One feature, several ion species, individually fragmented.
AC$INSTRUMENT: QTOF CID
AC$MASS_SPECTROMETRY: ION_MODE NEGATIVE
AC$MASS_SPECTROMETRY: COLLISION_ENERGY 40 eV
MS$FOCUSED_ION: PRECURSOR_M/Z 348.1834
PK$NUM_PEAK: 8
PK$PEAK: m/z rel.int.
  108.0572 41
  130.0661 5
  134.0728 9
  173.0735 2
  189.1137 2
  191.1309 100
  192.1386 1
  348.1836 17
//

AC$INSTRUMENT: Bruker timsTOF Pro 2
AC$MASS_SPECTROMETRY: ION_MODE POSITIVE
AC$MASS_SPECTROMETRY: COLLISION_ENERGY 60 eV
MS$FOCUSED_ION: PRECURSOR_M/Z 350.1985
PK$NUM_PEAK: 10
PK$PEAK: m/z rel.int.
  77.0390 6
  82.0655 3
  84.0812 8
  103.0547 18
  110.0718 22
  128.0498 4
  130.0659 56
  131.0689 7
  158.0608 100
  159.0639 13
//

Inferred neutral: 349.1907 from 348.1834 as [M-H]-, 349.1912 from 350.1985 as [M+H]+
1. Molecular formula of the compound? C20H23N5O
2. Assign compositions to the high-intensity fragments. from the [M-H]- precursor, 191.1309 C10H15N4-, 134.0728 C7H8N3-, 130.0661 C9H8N-, 108.0572 C5H6N3-
3. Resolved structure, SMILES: Cc1ccc(NC2CCN(C(=O)c3c(C)[nH]c4ccccc34)CC2)nn1
